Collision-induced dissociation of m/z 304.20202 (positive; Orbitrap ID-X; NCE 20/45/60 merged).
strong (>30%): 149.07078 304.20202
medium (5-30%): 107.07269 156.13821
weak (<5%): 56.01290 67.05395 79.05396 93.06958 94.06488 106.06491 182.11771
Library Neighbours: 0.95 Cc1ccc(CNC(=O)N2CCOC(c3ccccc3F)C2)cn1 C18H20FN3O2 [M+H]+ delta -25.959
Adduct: [M+H]+
Formula: C17H25N3O2
Smiles: Cc1cncc(CNC(=O)N2CCCC3(CCOCC3)C2)c1
